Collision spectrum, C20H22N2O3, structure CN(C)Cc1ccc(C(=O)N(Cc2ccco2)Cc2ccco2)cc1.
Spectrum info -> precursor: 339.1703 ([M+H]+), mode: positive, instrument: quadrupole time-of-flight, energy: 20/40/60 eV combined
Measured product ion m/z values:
STRONG, over 30%: 81.0343 [C5H5O+] 90.0472 [C7H6+] 118.0423 [C8H6O+] 122.0246 [C6H4NO2+] 157.0660 294.1130 [C18H16NO3+] 339.1709 [C20H23N2O3+]
MEDIUM, 5 to 30%: 89.0394 [C7H5+] 91.0548 [C7H7+] 127.0554 128.0631 171.0814 176.0717 [C10H10NO2+] 184.0767 [C12H10NO+] 199.0764 [C13H11O2+] 212.0716 [C13H10NO2+] 213.0791 [C13H11NO2+] 266.1183 [C17H16NO2+]
WEAK, up to 5%: 94.0296 [C5H4NO+] 251.1079
Collision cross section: 192.5
